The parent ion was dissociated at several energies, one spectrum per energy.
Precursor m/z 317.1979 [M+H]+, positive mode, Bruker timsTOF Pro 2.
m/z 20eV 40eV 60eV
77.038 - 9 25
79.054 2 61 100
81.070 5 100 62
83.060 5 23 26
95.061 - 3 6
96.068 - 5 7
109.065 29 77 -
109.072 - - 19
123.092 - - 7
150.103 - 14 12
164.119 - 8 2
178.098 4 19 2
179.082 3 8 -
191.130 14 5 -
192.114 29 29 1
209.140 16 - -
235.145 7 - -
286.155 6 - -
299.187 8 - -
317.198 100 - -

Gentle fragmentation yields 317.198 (C17H25N4O2+) as the main ion, while stronger fragmentation makes 79.054 (C6H7+) the main ion.
1. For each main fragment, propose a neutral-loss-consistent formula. 209.140 C10H17N4O+, 192.114 C10H14N3O+, 191.130 C10H15N4+, 178.098 C9H12N3O+, 150.103 C8H12N3+, 109.065 C7H9O+, 83.060 C4H7N2+, 81.070 C6H9+
2. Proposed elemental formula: C17H24N4O2
3. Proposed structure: C(C)(C(=O)NC1CCC(=O)N(C)C1c1nccn1C)=C1CCC1
